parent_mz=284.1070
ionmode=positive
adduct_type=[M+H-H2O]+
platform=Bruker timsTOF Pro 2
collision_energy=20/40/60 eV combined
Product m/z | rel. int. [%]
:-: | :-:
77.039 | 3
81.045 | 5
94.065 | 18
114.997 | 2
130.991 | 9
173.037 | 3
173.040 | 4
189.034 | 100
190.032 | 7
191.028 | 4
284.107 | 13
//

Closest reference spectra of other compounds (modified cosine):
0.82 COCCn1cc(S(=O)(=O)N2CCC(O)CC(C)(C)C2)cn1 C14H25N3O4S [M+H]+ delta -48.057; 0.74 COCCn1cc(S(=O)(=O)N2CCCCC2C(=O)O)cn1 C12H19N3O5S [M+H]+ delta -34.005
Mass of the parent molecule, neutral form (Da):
301.1096
What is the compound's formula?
C12H19N3O4S
Double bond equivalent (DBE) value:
5
Functional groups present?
alcohol; methoxy; sulfonamide; pyrrolidine; pyrazole
Structure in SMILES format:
COCCn1cc(S(=O)(=O)N2CC(O)C3(CC3)C2)cn1
